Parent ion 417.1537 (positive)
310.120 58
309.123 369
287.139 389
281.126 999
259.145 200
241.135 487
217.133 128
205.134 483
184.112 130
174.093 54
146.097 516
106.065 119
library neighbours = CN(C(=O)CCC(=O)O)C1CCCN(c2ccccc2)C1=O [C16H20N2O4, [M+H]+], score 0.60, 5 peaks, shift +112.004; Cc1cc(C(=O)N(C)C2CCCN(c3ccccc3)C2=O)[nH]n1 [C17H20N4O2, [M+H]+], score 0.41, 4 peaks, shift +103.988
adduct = [M+Na]+
formula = C21H22N4O4
fragments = 281.126 C15H18N2NaO2+, 241.135 C15H17N2O+, 217.133 C13H17N2O+, 205.134 C12H17N2O+, 146.097 C10H12N+
smiles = CN(C(=O)CCc1nc(-c2ccco2)no1)C1CCCN(c2ccccc2)C1=O
instrument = Bruker timsTOF Pro 2
collision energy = 40 eV
ccs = 189.6
